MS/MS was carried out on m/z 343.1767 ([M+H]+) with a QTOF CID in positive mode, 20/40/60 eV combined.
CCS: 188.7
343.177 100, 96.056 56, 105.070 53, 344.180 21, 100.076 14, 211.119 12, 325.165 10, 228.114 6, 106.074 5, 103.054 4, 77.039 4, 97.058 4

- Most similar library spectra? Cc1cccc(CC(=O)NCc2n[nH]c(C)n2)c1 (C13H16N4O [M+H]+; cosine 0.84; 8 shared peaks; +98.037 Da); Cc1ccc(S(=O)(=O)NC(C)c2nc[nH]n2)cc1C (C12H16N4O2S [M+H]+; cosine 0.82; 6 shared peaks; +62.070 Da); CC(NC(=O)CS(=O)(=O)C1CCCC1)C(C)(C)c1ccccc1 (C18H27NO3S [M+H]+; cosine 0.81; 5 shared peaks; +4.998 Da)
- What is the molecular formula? C18H22N4O3
- Functional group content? amide, benzene ring, morpholine, pyrazole
- Translate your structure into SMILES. n1c(NC(=O)Cc2ccccc2C)ccn1CC(=O)N1CCOCC1
